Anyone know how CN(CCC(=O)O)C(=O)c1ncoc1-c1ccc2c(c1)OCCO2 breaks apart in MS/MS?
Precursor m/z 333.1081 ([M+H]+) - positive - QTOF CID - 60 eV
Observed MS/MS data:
75.023 3
79.055 3
91.055 9
102.034 7
107.013 18
118.029 3
118.065 4
121.029 4
128.049 2
130.029 6
135.044 24
146.024 3
146.061 6
147.044 100
148.041 36
156.045 3
159.032 5
163.040 75
174.055 26
202.050 4
Collision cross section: 173.8
